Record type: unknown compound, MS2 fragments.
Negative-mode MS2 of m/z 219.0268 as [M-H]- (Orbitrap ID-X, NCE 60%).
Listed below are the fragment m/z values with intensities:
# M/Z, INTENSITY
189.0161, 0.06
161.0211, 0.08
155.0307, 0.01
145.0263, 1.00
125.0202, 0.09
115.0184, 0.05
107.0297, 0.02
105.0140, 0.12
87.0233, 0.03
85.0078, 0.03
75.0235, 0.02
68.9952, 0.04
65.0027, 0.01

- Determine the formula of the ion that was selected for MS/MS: C9H6F3O3-
- Fragment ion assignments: 189.0161 C8H4F3O2-, 161.0211 C7H4F3O-, 145.0263 C7H4F3-, 125.0202 C7H3F2-, 115.0184 C8H3O-, 68.9952 CF3-
- Can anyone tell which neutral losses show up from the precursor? CH2O (formaldehyde) to 189.0161
- What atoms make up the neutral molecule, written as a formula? C9H7F3O3
- Canonical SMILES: COc1cc(C(F)(F)F)ccc1C(=O)O
